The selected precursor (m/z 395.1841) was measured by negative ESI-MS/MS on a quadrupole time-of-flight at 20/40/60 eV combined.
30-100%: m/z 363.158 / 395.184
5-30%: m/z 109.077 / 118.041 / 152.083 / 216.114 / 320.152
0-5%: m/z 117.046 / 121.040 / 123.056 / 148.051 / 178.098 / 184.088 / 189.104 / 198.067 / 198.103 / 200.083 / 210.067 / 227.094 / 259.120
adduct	[M-H]-
candidate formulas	C20H24N6O3 (+1.0 ppm), C17H25FN6O4 (-1.9 ppm), C15H24F4N6O2 (+4.3 ppm), C18H21FN10 (-5.3 ppm); 87 CHNOPSFCl formulas within 10 ppm
formula	C20H24N6O3
groups	amide, methoxy, pyridine, piperidine, pyrazole
smiles	c1c(C(=O)N2CCC(OC)(c3nc(-c4ccccn4)no3)CC2)n[nH]c1C(C)C
name	2-(5-{4-methoxy-1-[5-(propan-2-yl)-1H-pyrazole-3-carbonyl]piperidin-4-yl}-1,2,4-oxadiazol-3-yl)pyridine
